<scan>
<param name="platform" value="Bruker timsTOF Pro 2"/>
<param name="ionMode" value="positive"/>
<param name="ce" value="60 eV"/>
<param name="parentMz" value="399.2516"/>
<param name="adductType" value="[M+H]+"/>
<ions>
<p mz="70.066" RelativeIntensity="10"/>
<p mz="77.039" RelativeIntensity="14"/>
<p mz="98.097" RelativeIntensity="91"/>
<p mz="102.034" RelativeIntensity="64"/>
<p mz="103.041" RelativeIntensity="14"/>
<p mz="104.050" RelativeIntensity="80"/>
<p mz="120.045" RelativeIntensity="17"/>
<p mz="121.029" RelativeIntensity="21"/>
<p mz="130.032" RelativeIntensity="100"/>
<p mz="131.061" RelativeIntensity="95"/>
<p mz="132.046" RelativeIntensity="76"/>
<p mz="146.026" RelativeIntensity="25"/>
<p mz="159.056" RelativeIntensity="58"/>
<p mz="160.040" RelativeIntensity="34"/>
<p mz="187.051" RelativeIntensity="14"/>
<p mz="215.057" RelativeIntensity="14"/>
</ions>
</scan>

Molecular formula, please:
C21H30N6O2
Structure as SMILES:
CN1CCCC(N(C)C(=O)c2ccc(NC(=O)c3cn(C(C)(C)C)nn3)cc2)C1
Give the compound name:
1-tert-butyl-N-{4-[methyl(1-methylpiperidin-3-yl)carbamoyl]phenyl}-1H-1,2,3-triazole-4-carboxamide
